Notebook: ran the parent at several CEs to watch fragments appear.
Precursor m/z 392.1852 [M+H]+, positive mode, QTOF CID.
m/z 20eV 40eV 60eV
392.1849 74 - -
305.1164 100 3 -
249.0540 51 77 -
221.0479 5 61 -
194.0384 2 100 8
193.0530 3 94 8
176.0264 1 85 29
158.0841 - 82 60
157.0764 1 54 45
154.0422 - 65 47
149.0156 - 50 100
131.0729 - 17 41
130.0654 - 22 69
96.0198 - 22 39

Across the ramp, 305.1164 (C15H18ClN4O+) is the base peak at the low end and 149.0156 (C9H6Cl+) at the high end.
Fragmentation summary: 305.1164 C15H18ClN4O+; 249.0540 C11H10ClN4O+; 221.0479 C11H10ClN2O+; 194.0384 C10H9ClNO+; 193.0530 C10H10ClN2+; 176.0264 C10H7ClN+; 158.0841 C10H10N2+; 157.0764 C10H9N2+
What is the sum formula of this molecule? C19H26ClN5O2
Proposed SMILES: CC(C)(C)n1cc(C(=O)NCC(c2ccccc2Cl)N2CCOCC2)nn1
